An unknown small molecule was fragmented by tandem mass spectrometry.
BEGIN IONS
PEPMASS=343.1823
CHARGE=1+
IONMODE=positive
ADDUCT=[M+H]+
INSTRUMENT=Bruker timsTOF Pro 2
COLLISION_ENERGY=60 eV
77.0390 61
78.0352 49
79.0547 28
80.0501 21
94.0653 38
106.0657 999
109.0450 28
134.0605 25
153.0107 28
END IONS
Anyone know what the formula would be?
C20H23FN2O2
Canonical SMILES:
O=C(CCc1ccncc1)N1CCC(O)(Cc2ccccc2F)CC1
Compound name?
1-{4-[(2-fluorophenyl)methyl]-4-hydroxypiperidin-1-yl}-3-(pyridin-4-yl)propan-1-one
